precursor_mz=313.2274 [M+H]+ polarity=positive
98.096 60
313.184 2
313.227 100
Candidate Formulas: C20H28N2O (-0.1 ppm), C12H30ClFN6 (-1.0 ppm), C10H26F2N8O (+1.2 ppm), C17H29FN2O2 (-3.8 ppm), C13H25FN8 (+4.8 ppm); 6 CHNOPSFCl formulas within 5 ppm
Formula: C20H28N2O
Fragments: 98.096 C6H12N+
Smiles: O=C(CCN1CCCCC1)Nc1c2c(cc3c1CCC3)CCC2
Name: N-(1,2,3,5,6,7-hexahydro-s-indacen-4-yl)-3-(1-piperidinyl)propanamide
Instrument: Orbitrap ID-X
Collision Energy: NCE 20%
